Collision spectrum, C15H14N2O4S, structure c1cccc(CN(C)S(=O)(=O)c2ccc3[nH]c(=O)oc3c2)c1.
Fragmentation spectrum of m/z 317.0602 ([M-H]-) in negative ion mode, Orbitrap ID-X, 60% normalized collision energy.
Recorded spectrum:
MZ|I(rel)|Annotation
41.9983|115|CNO-
65.9983|43|
68.0140|123|
81.0219|64|
109.0170|39|
120.0092|29|
133.0170|999|C7H3NO2-
134.0249|40|C7H4NO2-
136.0041|52|
149.0120|308|
161.0359|68|
162.0436|22|
